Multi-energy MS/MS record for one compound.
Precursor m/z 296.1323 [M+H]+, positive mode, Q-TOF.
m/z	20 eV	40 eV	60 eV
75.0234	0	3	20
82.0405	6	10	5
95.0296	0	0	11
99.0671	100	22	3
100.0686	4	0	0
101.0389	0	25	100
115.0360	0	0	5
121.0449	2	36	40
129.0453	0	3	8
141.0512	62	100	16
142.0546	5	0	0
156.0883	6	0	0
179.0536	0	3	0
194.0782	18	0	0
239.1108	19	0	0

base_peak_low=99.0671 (C3H7N4+); base_peak_high=101.0389 (C8H5+)
Peak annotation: 239.1108 C11H13F2N4+; 141.0512 C8H7F2+; 121.0449 C8H6F+; 101.0389 C8H5+; 99.0671 C3H7N4+; 95.0296 C6H4F+; 82.0405 C3H4N3+; 75.0234 C6H3+. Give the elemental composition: C13H15F2N5O. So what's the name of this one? 1-({1-[(1S)-1-(2,4-difluorophenyl)ethyl]-1H-1,2,3-triazol-4-yl}methyl)-3-methylurea. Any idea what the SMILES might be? CNC(=O)NCc1cn(C(C)c2ccc(F)cc2F)nn1.
